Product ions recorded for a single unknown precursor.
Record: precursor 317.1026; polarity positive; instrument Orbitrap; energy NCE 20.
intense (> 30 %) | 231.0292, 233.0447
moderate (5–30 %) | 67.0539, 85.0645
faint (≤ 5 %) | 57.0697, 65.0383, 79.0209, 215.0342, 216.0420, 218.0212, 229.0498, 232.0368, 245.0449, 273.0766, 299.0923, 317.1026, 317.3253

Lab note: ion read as [M+H]+, so M = 317.1026 - 1.0073 = 316.0953 Da.
My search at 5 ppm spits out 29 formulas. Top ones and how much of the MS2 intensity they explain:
C9H18ClFN4O5 +1.1 ppm, 86%
C8H18FN4O6P +1.7 ppm, 86%
C17H16O6 +2.0 ppm, 88%
C15H18F2O3S +2.7 ppm, 88%
Equal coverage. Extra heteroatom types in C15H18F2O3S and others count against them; C17H16O6 stands (+2.0 ppm, RDBE 10).
Taking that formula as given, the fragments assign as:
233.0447 C12H9O5+, loss of C5H8O
231.0292 C12H7O5+, loss of C5H10O
85.0645 C5H9O+, loss of C12H8O5
67.0539 C5H7+, loss of C12H10O6
Matched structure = Byakangelicol, C17H16O6, O(C)c1c2ccoc2c(OCC2OC2(C)C)c2oc(=O)ccc12
Some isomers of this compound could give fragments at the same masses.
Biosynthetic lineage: Shikimates and Phenylpropanoids > Coumarins > Furocoumarins
